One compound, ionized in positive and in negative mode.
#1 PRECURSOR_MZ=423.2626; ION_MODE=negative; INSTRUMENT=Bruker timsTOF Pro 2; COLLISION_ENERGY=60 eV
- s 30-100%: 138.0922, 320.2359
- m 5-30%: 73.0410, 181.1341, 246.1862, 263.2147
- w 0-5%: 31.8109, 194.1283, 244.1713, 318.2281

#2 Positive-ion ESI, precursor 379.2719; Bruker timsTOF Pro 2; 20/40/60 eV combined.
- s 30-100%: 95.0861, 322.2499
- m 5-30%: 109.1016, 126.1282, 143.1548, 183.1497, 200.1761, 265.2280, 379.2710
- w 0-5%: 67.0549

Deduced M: 378.2644 from 423.2626 as [M+HCOO]-, 378.2646 from 379.2719 as [M+H]+.
- Suggest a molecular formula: C20H34N4O3
- Give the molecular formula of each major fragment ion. from the [M+H]+ precursor, 322.2499 C18H32N3O2+, 265.2280 C16H29N2O+, 200.1761 C10H22N3O+, 126.1282 C8H16N+, 95.0861 C7H11+
- Report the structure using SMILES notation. CNC(=O)NCC(=O)NCC1CCC(CNC(=O)C2CCC3CC3C2)CC1
